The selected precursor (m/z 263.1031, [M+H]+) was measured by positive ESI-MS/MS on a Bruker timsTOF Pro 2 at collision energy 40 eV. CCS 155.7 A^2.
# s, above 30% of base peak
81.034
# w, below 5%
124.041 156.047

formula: C13H14N2O4
smiles: CN(Cc1ccoc1)C(=O)c1noc2c1COCC2
